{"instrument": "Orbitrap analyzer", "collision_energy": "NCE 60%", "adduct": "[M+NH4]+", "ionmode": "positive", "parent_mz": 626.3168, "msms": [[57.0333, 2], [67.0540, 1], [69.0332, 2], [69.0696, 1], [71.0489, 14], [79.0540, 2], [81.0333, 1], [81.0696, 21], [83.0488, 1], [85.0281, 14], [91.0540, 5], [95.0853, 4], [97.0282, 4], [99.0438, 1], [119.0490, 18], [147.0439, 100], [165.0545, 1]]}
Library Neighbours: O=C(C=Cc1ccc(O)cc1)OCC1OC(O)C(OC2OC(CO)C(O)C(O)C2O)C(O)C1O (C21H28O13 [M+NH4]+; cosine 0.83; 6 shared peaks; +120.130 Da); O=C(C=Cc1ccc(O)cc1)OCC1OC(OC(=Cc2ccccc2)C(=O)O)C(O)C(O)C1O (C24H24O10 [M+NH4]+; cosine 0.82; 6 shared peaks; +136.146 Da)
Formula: C31H44O12
Fragments: 147.0439 C9H7O2+, 119.0490 C8H7O+, 97.0282 C5H5O2+, 95.0853 C7H11+, 91.0540 C7H7+, 85.0281 C4H5O2+, 81.0696 C6H9+, 71.0489 C4H7O+
Diagnostic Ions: 147.0439 = coumaroyl acylium, 91.0540 = benzyl/tropylium
Class: Terpene glycosides
Name: ligurobustoside C
Smiles: CC(C)=CCCC(C)=CCOC1OC(CO)C(OC(=O)C=Cc2ccc(O)cc2)C(OC2OC(C)C(O)C(O)C2O)C1O
Reported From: Ligustrum robustum, Ligustrum pricei
